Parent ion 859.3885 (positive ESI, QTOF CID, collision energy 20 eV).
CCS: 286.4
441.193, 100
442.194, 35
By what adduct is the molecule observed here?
[2M+Na]+
Provide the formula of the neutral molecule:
C24H26N4O3
Precursor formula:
C48H52N8NaO6+
